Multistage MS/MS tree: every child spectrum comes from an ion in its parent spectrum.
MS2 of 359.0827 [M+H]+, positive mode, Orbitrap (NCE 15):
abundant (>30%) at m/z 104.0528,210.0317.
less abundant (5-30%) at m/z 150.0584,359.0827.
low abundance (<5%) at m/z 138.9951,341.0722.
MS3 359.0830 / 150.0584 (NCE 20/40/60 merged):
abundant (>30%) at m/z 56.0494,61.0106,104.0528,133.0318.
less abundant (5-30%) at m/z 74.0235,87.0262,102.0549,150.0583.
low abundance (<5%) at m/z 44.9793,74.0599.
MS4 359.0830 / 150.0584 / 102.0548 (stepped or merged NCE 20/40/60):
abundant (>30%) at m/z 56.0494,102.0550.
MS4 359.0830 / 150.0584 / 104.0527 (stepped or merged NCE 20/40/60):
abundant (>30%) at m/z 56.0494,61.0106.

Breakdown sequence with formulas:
C15H20ClN2O4S+, minus C10H8ClNO2 gives C5H12NO2S+, minus CH4S gives C4H8NO2+
C15H20ClN2O4S+, minus C10H8ClNO2 gives C5H12NO2S+, minus CH2O2 gives C4H10NS+
FORMULA	C15H19ClN2O4S
SMILES	CSCCC(NC(=O)CCNC(=O)c1ccc(Cl)cc1)C(=O)O
